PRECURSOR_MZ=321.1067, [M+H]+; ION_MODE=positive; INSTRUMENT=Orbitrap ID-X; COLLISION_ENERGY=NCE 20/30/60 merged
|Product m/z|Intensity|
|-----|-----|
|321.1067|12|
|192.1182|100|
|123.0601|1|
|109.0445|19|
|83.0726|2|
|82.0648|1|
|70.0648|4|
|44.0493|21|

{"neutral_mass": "320.0995", "candidate_formulas": "C16H17FN2O2S (-0.2 ppm), C9H17N6O5P (-1.2 ppm), C13H21ClF4S (+1.8 ppm), C10H20Cl2F2N4O (+3.8 ppm); 33 CHNOPSFCl formulas within 5 ppm", "formula": "C16H17FN2O2S", "fragments": "192.1182 C12H15FN+, 109.0445 C7H6F+, 44.0493 C2H6N+", "smiles": "O=C(O)c1csc(CN2CCCC2Cc2ccc(F)cc2)n1"}
